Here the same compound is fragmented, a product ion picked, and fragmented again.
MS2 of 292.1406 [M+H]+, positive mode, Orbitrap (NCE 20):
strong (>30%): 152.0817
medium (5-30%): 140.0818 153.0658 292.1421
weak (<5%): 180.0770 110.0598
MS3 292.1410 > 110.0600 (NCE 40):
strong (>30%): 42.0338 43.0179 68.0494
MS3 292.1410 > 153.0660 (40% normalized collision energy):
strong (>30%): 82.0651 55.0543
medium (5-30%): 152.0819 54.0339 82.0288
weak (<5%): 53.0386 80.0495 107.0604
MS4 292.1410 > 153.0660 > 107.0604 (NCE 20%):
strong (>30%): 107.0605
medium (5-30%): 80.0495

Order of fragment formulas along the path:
C13H18N5O3+ -(C6H9N3O)-> C7H9N2O2+ -(CH2O2)-> C6H7N2+
{"formula": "C13H17N5O3", "smiles": "C(C(=O)Nc1c(C)noc1C)n1nc2n(c1=O)CCCC2"}
